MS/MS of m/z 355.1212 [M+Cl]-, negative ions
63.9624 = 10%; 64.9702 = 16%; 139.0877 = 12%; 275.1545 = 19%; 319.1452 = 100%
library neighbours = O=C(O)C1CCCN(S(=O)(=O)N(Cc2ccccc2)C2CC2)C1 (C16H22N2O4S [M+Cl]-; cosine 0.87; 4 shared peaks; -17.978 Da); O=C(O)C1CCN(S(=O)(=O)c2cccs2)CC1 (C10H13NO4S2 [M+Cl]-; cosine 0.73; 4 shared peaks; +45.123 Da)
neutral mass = 320.1518
formula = C12H24N4O4S
fragments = 319.1452 C12H23N4O4S-; 275.1545 C11H23N4O2S-; 64.9702 HO2S-
rdbe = 3
smiles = CC(C(=O)O)N1CCN(S(=O)(=O)N2CCN(C)CC2)CC1
instrument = Orbitrap ID-X, MSn scans merged into one pseudo-MS2
collision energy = stepped or merged NCE 15/20/40/60
